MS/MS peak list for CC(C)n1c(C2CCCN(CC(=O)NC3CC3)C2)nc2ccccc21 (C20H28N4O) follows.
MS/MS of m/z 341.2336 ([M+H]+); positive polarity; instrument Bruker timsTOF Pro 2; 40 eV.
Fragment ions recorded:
145.0764:82[C9H9N2+] 171.0921:46[C11H11N2+] 173.1072:15[C11H13N2+] 187.1234:91[C12H15N2+] 213.1358:60 214.1343:100[C13H16N3+] 256.1811:90[C16H22N3+] 341.2331:22[C20H29N4O+]
